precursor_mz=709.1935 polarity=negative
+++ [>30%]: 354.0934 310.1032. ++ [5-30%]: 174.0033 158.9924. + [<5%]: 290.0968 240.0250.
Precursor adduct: [2M-H]-
Suggest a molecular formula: C15H18FN3O4S
Assign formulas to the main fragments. 310.1032 C14H17FN3O2S-; 240.0250 C9H7FN3O2S-; 174.0033 C6H5FNO2S-; 158.9924 C6H4FO2S-
Structure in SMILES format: CC(C)CCn1ccc(NS(=O)(=O)c2ccc(C(=O)O)c(F)c2)n1
What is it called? 2-fluoro-4-{[1-(3-methylbutyl)-1H-pyrazol-3-yl]sulfamoyl}benzoic acid
Which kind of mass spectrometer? Bruker timsTOF Pro 2
Collision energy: 20/40/60 eV combined
CCS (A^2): 244.1
